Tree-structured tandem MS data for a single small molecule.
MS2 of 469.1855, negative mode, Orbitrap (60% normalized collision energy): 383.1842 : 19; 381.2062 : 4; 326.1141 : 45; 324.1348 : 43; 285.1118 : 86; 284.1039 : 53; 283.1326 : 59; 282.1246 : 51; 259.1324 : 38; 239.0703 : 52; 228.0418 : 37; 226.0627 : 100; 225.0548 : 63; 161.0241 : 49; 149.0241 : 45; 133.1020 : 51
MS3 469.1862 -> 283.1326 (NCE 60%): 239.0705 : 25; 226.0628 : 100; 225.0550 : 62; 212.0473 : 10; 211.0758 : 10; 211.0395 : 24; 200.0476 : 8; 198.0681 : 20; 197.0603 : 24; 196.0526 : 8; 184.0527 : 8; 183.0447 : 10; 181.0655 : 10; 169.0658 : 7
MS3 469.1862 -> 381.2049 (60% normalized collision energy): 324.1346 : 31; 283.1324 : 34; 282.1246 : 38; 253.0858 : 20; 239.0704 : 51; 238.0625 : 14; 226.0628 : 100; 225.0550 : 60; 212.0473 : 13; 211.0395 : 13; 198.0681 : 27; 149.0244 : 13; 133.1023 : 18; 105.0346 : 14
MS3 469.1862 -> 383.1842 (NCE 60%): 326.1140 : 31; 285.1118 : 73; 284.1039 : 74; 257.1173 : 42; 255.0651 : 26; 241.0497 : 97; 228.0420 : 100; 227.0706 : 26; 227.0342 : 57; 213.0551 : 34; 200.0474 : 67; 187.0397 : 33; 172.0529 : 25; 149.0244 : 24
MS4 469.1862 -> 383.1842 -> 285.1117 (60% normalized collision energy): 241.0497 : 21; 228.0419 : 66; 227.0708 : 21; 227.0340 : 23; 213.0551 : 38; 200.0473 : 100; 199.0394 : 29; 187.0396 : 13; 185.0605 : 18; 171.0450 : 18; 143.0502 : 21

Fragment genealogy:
C26H29O8- -(C8H10O5)-> C18H19O3-
C26H29O8- -(C2O4)-> C24H29O4-
C26H29O8- -(C3H2O3)-> C23H27O5- -(C6H10O)-> C17H17O4-
1. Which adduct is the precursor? [M-H]-
2. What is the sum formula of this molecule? C26H30O8
3. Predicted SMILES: C(CC)CCc1c2c(cc(O)c1C(=O)O)OC(=O)c1c(CC(=O)CCCCC)cc(O)cc1O2
4. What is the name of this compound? Physodic acid
5. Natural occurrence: Hypogymnia vittata, Hypogymnia tubulosa and 2 more
